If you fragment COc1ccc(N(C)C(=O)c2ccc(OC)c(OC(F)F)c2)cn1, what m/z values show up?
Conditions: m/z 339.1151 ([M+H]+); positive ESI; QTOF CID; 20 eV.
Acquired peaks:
strong (30-100%): 319.1093 339.1154 | medium (5-30%): 135.0448 214.0692 241.0977 244.0979 271.1087 299.1034 | weak (0-5%): 201.0362 240.0893
CCS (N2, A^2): 176.9
